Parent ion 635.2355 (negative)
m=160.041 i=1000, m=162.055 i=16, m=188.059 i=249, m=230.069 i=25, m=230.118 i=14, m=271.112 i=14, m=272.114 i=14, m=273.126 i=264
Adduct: [2M-H]-
Neutral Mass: 318.1216
Formula: C16H18N2O5
Fragments: 273.126 C15H17N2O3-, 188.059 C10H8N2O2-, 160.041 C9H6NO2-
Rdbe: 9
Smiles: CC(C)CC(NC(=O)c1ccc2c(c1)C(=O)N(C)C2=O)C(=O)O
Instrument: Bruker timsTOF Pro 2
Collision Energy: 60 eV
Ccs: 250.5
